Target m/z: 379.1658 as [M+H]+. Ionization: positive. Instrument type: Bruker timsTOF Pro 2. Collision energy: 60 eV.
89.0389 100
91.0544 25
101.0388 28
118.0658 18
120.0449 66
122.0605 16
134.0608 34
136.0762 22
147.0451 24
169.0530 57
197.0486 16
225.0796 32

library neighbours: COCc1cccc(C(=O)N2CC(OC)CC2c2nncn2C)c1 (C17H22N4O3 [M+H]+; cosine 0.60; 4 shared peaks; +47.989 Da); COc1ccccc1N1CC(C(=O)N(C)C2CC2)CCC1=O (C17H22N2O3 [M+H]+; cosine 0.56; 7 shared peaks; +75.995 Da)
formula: C22H22N2O4
smiles: CCOc1ccccc1N1CCN(C(=O)c2cc(=O)c3ccccc3o2)CC1
